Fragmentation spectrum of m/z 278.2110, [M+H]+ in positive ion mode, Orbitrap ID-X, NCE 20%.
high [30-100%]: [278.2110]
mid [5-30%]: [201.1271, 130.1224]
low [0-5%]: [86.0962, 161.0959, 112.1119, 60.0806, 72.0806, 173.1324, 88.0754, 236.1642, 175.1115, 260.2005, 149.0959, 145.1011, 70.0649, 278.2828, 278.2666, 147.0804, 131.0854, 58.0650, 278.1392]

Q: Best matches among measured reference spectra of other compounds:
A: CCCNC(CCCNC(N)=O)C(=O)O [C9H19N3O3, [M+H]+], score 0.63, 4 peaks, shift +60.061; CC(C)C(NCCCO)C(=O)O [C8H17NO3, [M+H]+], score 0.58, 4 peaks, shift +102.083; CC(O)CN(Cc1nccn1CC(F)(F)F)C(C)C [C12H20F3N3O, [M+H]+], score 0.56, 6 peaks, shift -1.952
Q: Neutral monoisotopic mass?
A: 277.2042
Q: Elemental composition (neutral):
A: C17H27NO2
Q: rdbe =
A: 5
Q: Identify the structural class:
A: Benzenoids / Indanes
Q: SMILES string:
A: Cc1ccc(OCC(O)C(C)NC(C)C)c2c1CCC2
Q: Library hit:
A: Zenidolol
